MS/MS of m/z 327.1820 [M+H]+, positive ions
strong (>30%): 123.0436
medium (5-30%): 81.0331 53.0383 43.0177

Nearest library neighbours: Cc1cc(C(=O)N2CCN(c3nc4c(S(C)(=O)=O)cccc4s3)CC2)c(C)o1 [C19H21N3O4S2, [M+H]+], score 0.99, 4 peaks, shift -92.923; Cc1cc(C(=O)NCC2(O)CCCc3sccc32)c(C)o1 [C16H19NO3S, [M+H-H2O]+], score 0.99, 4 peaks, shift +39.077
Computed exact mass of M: 326.1743
Deduce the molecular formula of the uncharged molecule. C18H22N4O2
Composition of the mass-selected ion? C18H23N4O2+
Write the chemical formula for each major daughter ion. 123.0436 C7H7O2+; 81.0331 C5H5O+; 53.0383 C4H5+
Structure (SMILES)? Cc1ccnc(N2CC3CN(C(=O)c4cc(C)oc4C)CC3C2)n1
Which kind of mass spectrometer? Orbitrap ID-X
Energy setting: NCE 60%
